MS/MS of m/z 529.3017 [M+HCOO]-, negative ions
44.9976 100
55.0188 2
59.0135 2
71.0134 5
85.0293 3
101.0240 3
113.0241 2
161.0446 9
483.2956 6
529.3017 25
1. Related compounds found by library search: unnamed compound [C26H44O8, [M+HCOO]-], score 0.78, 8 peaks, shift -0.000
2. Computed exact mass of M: 484.3036
3. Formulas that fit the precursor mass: C26H44O8 (-0.3 ppm), C21H41N8O3P (-0.9 ppm), C24H49FO4S2 (-4.4 ppm); 49 CHNOPSFCl formulas within 5 ppm
4. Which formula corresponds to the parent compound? C26H44O8
5. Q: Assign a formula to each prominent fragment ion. 483.2956 C26H43O8-; 161.0446 C6H9O5-; 44.9976 CHO2-
6. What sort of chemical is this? Lipids and lipid-like molecules / Prenol lipids
7. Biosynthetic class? Terpenoids > Diterpenoids > Pimarane and Isopimarane diterpenoids
8. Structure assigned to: Darutoside
9. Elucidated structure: CC1(C(O)CO)C=C2CCC3C(C)(C)C(OC4OC(CO)C(O)C(O)C4O)CCC3(C)C2CC1
10. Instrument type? Orbitrap ID-X, MSn scans merged into one pseudo-MS2
11. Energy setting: merged NCE 20/30/40/60
